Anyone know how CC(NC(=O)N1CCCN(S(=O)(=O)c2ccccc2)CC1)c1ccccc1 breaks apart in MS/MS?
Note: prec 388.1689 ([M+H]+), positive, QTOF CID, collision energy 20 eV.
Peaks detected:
Large (above 30% of base peak) at m/z 241.1011, 284.1068.
Medium (5-30%) at m/z 105.0707 [C8H9+], 243.0981, 267.0800 [C12H15N2O3S+], 388.1683 [C20H26N3O3S+].
Small (below 5%) at m/z 269.0778, 286.1047.
CCS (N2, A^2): 186.2
